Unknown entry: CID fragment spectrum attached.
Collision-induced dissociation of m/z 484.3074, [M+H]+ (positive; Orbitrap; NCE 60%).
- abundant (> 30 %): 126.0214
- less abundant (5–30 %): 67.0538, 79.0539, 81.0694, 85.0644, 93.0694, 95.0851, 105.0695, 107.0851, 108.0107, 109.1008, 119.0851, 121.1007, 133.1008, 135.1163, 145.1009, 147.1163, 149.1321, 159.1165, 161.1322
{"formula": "C26H45NO5S", "groups": "amide; alcohol; sulfonic acid; steroid-type tetracycle", "smiles": "CC(CCC(=O)NCCS(=O)(=O)O)C1CCC2C3CCC4CC(O)CCC4(C)C3CCC12C", "name": "Taurolithocholic acid", "reported_from": "Homo sapiens"}
